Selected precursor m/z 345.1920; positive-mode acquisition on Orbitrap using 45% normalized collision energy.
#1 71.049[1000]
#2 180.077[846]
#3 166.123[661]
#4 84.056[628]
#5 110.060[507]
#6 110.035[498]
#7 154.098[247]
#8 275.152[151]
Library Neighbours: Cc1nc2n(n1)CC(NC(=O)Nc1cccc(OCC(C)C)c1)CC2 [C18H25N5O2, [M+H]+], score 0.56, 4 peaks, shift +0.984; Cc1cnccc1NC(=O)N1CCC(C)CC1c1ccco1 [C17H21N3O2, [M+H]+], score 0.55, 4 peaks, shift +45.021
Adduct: [M+H]+
Neutral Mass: 344.1848
Candidate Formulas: C18H24N4O3 (-0.3 ppm), C18H32O2S2 (+1.0 ppm), C15H28ClF3N2O (+1.4 ppm), C11H21FN10O2 (+4.1 ppm); 22 CHNOPSFCl formulas within 5 ppm
Formula: C18H24N4O3
Fragments: 180.077 C8H10N3O2+; 166.123 C10H16NO+; 110.060 C6H8NO+; 84.056 C3H6N3+; 71.049 C4H7O+
Smiles: CCCCOc1ccc(NC(=O)Nc2cnn(C3CCOC3)c2)cc1
